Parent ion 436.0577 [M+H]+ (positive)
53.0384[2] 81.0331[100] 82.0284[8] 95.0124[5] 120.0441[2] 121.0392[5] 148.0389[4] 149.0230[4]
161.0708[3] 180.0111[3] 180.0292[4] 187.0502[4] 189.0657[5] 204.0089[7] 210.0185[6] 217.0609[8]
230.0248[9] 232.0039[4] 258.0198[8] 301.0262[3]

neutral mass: 435.0501
candidate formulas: C19H12F3N3O4S (+0.8 ppm), C13H17N5O8S2 (-3.3 ppm), C10H17F3N7O3PS2 (-4.5 ppm); 155 CHNOPSFCl formulas within 5 ppm
formula: C19H12F3N3O4S
smiles: o1nc(C(=O)N2CC(Oc3nc4c(C(F)(F)F)cccc4s3)C2)cc1-c1ccco1
instrument: Orbitrap ID-X
collision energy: NCE 30
